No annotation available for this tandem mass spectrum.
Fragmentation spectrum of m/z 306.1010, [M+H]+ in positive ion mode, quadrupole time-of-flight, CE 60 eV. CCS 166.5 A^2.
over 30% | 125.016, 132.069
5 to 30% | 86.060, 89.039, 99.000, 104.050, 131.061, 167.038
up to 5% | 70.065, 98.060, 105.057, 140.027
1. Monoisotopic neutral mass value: 305.0931
2. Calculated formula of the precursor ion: C15H17ClN3O2+
3. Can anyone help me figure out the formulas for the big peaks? 132.069 C8H8N2+, 131.061 C8H7N2+, 125.016 C7H6Cl+, 89.039 C7H5+, 86.060 C4H8NO+
4. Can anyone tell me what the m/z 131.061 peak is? C8H7N2+
5. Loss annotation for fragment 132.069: C7H9ClNO2
6. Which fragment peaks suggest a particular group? 125.016 = chlorobenzyl
7. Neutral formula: C15H16ClN3O2
8. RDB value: 9
9. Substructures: lactam, benzene ring, aryl chloride
10. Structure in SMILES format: O=C1CCCN1CCc1nc(Cc2cccc(Cl)c2)no1
11. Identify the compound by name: 1-(2-{3-[(3-chlorophenyl)methyl]-1,2,4-oxadiazol-5-yl}ethyl)pyrrolidin-2-one
